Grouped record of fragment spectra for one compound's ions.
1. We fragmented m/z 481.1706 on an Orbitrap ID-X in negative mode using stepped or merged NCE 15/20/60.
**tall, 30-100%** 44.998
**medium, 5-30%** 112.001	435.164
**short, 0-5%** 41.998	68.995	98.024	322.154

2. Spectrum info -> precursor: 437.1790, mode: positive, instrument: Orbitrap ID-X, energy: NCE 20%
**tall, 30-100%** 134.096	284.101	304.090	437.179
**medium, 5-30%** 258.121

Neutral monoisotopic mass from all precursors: 436.1724 from 481.1706 as [M+HCOO]-, 436.1717 from 437.1790 as [M+H]+.
- Which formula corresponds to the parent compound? C21H23F3N4O3
- Give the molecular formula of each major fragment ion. from the [M+HCOO]- precursor, 435.164 C21H22F3N4O3-, 68.995 CF3-
- Translate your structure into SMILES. Cc1ccc(N2CC(C(=O)N3CCC(c4nnc(C(F)(F)F)o4)CC3)CC2=O)cc1C
